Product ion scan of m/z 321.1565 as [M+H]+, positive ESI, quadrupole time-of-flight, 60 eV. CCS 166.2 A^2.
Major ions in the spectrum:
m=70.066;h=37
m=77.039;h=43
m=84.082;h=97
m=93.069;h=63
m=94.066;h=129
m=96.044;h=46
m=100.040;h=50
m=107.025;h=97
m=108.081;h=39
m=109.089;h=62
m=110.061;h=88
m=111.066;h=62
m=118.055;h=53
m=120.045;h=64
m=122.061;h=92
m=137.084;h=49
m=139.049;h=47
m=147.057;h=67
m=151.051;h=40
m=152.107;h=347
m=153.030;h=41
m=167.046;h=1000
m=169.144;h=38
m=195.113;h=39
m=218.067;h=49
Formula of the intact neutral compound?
C15H20N4O4
Assigned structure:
COc1ncnc(OC)c1C(=O)NCC1CC(=O)N(C2CC2)C1
